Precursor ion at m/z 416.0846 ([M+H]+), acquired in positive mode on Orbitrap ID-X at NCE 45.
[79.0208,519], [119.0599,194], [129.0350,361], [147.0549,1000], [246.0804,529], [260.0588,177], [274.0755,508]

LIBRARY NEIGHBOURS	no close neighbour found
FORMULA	C18H17N5O3S2
FRAGMENTS	274.0755 C12H12N5OS+; 260.0588 C11H10N5OS+; 246.0804 C11H12N5S+
SMILES	c1ccc(S(=O)(=O)Nc2cc(-c3nn4c(CC)nnc4s3)ccc2OC)cc1
